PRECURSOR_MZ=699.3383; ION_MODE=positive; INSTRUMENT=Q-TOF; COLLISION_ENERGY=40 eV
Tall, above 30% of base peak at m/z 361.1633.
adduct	[2M+Na]+
neutral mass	338.1743
formula	C19H22N4O2
fragments	361.1633 C19H22N4NaO2+
